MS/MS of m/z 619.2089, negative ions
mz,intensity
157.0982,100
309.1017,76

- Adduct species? [2M-H]-
- Computed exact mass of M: 310.1084
- Formula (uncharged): C15H19ClN2O3
- Note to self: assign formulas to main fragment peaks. 309.1017 C15H18ClN2O3-, 157.0982 C7H13N2O2-
- Annotated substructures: carboxylic acid; amide; secondary amine; benzene ring; pyrrolidine; aryl chloride
- Connectivity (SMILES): CC1(NCC(=O)O)CCN(C(=O)Cc2cccc(Cl)c2)C1
- Instrument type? Bruker timsTOF Pro 2
- CE: 40 eV
- CCS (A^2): 241.0
